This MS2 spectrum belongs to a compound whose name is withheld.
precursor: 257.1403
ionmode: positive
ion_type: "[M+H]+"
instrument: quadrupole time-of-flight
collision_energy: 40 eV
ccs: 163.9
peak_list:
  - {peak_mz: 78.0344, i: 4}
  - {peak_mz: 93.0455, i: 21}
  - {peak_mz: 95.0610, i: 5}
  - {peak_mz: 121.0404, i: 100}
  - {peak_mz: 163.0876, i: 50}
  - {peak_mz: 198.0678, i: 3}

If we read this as [M+H]+, the neutral should be 257.1403 - 1.0073 = 256.1330 Da.
Neutral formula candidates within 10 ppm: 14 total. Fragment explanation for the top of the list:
C6H18ClFN8 +1.3 ppm, 57%
C11H17FN4O2 -2.1 ppm, 98%
C14H16N4O +2.4 ppm, 100%
C12H21N2O2P -4.1 ppm, 100%
C7H13FN10 +8.4 ppm, 100%
NOTE: C14H16N4O and C7H13FN10 tie on coverage -> reporting C14H16N4O (+2.4 ppm, RDBE 9)
The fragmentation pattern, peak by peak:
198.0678 C11H8N3O+, loss of C3H9N
163.0876 C9H11N2O+, loss of C5H6N2
121.0404 C6H5N2O+, loss of C8H12N2
95.0610 C5H7N2+, loss of C9H10N2O
93.0455 C5H5N2+, loss of C9H12N2O
78.0344 C5H4N+, loss of C9H13N3O
Bond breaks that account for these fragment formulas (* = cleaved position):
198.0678 *c1ccc(C(=O)Nc2ccccn2)cn1
163.0876 *C(=O)c1ccc(NC(C)C)nc1
121.0404 *C(=O)Nc1ccccn1
95.0610 *Nc1ccccn1
Identified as CC(C)Nc1ccc(C(=O)Nc2ccccn2)cn1 (molecular formula C14H16N4O).
